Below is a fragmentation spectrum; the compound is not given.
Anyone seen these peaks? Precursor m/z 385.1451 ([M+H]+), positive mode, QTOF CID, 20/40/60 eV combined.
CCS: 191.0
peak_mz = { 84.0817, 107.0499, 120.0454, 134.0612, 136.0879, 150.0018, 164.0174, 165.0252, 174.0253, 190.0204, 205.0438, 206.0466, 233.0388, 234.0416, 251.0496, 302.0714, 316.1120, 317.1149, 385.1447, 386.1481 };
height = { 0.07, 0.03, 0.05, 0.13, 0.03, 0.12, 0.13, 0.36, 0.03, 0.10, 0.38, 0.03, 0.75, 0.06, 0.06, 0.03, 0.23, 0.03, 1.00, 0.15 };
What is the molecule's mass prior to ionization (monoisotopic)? 384.1368. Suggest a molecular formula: C18H20N6O2S. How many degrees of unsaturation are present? 12. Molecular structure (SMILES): COc1ccc(Nc2nc(C(=O)N3CCCCC3c3nc[nH]n3)cs2)cc1.
